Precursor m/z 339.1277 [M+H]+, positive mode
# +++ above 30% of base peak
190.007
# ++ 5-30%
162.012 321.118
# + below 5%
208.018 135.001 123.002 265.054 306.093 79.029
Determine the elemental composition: C18H18N4OS
Identify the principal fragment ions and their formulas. 321.118 C18H17N4S+, 190.007 C8H4N3OS+, 162.012 C7H4N3S+
Detected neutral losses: H2O (water) to 321.118
Functional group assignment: amide, benzene ring, thiazole
Inferred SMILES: CC(C)(C)c1ccc(NC(=O)c2csc(-c3cnccn3)n2)cc1
Instrument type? Bruker timsTOF Pro 2
Collision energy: 40 eV
CCS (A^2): 188.7
